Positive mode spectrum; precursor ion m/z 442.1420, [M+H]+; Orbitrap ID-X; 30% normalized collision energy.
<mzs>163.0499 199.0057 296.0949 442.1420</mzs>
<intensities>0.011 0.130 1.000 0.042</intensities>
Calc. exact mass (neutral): 441.1358. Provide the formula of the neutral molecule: C22H23N3O5S. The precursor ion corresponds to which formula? C22H24N3O5S+. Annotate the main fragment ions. 296.0949 C14H18NO4S+, 199.0057 C8H7O4S+. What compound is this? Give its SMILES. O=c1c2ccccc2ncn1CC1CCN(S(=O)(=O)c2ccc3c(c2)OCCO3)CC1.
